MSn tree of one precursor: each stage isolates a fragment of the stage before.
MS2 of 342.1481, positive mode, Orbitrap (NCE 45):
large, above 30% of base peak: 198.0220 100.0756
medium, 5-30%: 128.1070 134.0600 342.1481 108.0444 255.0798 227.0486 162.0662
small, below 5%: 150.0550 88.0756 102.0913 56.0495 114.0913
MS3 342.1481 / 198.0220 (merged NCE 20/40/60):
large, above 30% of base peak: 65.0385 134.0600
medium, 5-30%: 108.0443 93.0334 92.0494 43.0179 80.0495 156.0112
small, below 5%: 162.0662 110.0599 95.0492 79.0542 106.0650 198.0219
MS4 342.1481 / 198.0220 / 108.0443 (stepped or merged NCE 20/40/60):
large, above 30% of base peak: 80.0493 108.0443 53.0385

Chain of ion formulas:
C15H24N3O4S+, minus C7H16N2O gives C8H8NO3S+
Precursor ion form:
[M+H]+
Which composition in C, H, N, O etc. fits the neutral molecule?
C15H23N3O4S
Output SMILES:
CC(=O)Nc1ccc(S(=O)(=O)NCCCN2CCOCC2)cc1
